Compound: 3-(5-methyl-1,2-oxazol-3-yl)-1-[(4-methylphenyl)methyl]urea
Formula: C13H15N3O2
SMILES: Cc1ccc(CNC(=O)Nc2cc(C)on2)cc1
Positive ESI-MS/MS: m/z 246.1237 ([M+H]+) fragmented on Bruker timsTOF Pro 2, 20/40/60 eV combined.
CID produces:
77.039 / 17, 79.054 / 13
103.055 / 9, 105.070 / 100
144.082 / 2, 203.120 / 2
229.100 / 3
CCS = 150.7
